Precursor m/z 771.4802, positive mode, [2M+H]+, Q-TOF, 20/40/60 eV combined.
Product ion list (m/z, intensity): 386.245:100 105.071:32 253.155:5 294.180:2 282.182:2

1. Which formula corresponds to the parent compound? C22H31N3O3
2. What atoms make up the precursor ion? C44H63N6O6+
3. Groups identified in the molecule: amide; lactam; benzene ring; piperidine
4. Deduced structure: Cc1ccc(CN2CC(C(=O)N3CCC(NC(=O)C(C)C)CC3)CC2=O)cc1
